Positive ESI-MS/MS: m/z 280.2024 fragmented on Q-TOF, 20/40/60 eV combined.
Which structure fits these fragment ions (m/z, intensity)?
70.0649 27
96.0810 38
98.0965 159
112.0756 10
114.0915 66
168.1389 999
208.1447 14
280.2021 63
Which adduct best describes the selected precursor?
[M+H]+
Which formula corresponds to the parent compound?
C15H25N3O2
Major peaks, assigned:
168.1389 C10H18NO+; 114.0915 C6H12NO+; 98.0965 C6H12N+; 96.0810 C6H10N+
Characteristic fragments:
70.0649 = pyrrolinium (proline/pyrrolidine immonium)
Number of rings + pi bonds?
5
Identify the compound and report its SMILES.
CC(C)c1nc(C2CCCN2CCOCC2CC2)no1
